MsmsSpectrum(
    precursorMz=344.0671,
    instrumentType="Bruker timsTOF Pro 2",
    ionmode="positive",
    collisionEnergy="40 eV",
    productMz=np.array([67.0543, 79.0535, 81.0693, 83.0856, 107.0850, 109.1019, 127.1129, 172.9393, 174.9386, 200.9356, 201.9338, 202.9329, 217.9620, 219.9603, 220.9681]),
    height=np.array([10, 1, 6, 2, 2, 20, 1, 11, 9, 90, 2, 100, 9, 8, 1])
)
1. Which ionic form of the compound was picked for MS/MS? [M+H]+
2. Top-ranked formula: C15H19BrFNO2
3. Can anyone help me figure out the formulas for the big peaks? 217.9620 C7H6BrFNO+, 200.9356 C7H3BrFO+, 172.9393 C6H3BrF+, 109.1019 C8H13+, 67.0543 C5H7+
4. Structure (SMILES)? CC1CC(CCNC(=O)c2cc(F)ccc2Br)CCO1
5. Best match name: 2-bromo-5-fluoro-N-[2-(2-methyloxan-4-yl)ethyl]benzamide
